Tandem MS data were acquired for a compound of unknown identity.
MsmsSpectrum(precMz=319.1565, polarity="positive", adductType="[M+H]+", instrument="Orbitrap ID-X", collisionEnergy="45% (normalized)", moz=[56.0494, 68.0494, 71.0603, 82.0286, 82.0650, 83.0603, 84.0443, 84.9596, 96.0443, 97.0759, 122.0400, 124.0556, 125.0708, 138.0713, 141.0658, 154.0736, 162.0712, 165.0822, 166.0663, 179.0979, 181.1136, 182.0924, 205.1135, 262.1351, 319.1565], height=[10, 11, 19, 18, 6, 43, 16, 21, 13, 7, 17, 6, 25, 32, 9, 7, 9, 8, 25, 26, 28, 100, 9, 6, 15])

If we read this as [M+H]+, the neutral should be 319.1565 - 1.0073 = 318.1492 Da.
For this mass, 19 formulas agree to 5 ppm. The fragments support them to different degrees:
C16H19FN4O2 +0.1 ppm, 96%
C17H23N2O2P -1.5 ppm, 54%
C13H20F2N4O3 -3.5 ppm, 90%
C9H16F2N10O +4.9 ppm, 71%
Consensus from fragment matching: C16H19FN4O2 (+0.1 ppm error, RDBE 9).
Fragment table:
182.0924 C8H12N3O2+, loss of C8H8FN
181.1136 C10H14FN2+, loss of C6H6N2O2
179.0979 C10H12FN2+, loss of C6H8N2O2
162.0712 C10H9FN+, loss of C6H11N3O2
138.0713 C8H9FN+, loss of C8H11N3O2
122.0400 C7H5FN+, loss of C9H15N3O2
83.0603 C4H7N2+, loss of C12H13FN2O2
68.0494 C4H6N+, loss of C12H14FN3O2
56.0494 C3H6N+, loss of C13H14FN3O2
Portions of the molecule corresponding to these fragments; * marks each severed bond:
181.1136 *N1CCN(c2ccccc2F)CC1
179.0979 *N1CCN(c2ccccc2F)CC1
162.0712 *CCN(CC*)c1ccccc1F
83.0603 *N1CCN(*)CC1
Structure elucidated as Cn1c(N2CCN(c3ccccc3F)CC2)cc(=O)n(C)c1=O; its formula is C16H19FN4O2.
